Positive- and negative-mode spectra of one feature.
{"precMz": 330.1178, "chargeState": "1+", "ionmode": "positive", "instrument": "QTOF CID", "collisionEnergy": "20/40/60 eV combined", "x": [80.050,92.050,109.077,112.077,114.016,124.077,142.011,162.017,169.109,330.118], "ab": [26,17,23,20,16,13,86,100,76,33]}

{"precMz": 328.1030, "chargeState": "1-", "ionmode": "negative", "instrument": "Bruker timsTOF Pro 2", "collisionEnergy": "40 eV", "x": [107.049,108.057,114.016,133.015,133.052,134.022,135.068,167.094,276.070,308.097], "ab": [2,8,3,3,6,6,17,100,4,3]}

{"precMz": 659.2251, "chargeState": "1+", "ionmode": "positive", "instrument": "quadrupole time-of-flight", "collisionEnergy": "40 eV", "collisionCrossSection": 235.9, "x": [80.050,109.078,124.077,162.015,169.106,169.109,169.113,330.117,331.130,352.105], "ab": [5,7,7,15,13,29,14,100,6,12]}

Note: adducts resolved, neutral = 329.1105 from 330.1178 as [M+H]+; 329.1103 from 328.1030 as [M-H]-; 329.1089 from 659.2251 as [2M+H]+.
Formula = C13H14F3N5O2
Fragments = from the [M+H]+ precursor, 162.017 C6H3F3NO+; 112.077 C6H10NO+; 80.050 C5H6N+
Smiles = COC1CN(C(=O)c2c[nH]c(C(F)(F)F)c2)CC1c1c[nH]nn1
